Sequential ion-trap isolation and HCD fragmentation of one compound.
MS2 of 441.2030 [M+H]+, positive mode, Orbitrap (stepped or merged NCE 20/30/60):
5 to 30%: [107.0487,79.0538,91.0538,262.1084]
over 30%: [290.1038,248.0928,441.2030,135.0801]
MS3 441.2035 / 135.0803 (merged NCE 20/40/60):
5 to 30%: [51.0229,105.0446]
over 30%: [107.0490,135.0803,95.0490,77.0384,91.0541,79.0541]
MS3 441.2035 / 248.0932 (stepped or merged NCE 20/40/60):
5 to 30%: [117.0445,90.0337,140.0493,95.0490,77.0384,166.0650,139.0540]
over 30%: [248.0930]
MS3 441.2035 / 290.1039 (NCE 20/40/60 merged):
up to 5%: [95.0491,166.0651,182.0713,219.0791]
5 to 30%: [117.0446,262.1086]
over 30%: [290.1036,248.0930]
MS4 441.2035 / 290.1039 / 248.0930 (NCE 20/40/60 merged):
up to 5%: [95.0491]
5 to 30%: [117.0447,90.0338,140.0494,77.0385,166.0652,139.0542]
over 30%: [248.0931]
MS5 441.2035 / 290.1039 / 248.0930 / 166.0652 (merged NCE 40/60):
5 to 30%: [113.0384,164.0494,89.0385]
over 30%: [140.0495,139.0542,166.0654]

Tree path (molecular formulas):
C25H25N6O2+, minus C16H14N6O gives C9H11O+
C25H25N6O2+, minus C11H15NO2 gives C14H10N5+
C25H25N6O2+, minus C9H13NO gives C16H12N5O+, minus C2H2O gives C14H10N5+
Question: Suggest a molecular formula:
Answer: C25H24N6O2
Question: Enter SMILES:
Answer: CCOc1cccc(CNC(=O)CCc2nnc3c4cc(-c5ccccc5)nn4ccn23)c1
